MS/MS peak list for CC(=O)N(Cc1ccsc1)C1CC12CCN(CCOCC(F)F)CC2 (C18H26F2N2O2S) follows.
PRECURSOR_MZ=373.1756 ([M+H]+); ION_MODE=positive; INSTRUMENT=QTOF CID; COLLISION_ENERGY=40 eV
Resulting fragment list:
high, over 30%: [97.0111, 138.0732]
mid, 5 to 30%: [218.1358, 126.0378, 216.1202, 373.1761, 190.1043, 99.0068]
low, up to 5%: [164.0891, 181.1336, 275.1571, 109.0462]
